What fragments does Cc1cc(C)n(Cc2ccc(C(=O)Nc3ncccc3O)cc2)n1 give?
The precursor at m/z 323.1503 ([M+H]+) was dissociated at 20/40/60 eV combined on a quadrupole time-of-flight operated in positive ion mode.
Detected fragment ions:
77.039, int 105 = C6H5+
82.029, int 24
89.039, int 84 = C7H5+
90.047, int 317 = C7H6+
94.029, int 24 = C5H4NO+
104.050, int 39 = C7H6N+
105.034, int 131 = C7H5O+
106.065, int 27 = C7H8N+
107.061, int 137 = C6H7N2+
109.040, int 23 = C5H5N2O+
118.042, int 379
121.040, int 27 = C6H5N2O+
144.081, int 31
185.108, int 197 = C12H13N2+
199.087, int 272 = C12H11N2O+
209.071, int 48 = C13H9N2O+
213.103, int 111 = C13H13N2O+
227.082, int 999 = C13H11N2O2+
323.152, int 353 = C18H19N4O2+
CCS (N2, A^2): 187.3
